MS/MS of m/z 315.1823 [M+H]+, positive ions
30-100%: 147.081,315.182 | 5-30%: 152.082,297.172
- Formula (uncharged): C17H22N4O2
- Structural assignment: CC(C)c1ccc(C(=O)NCc2nnc(C3CCOC3)[nH]2)cc1
- Instrument: Bruker timsTOF Pro 2
- Collision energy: 20 eV
- CCS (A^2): 184.5
